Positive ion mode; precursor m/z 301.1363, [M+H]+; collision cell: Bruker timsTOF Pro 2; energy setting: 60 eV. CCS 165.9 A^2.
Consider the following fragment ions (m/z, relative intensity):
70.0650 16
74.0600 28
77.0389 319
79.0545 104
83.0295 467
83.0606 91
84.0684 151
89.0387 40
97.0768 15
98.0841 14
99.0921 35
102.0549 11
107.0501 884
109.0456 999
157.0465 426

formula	C14H18F2N2O3
smiles	O=C(O)CN1CCN(Cc2cccc(OC(F)F)c2)CC1
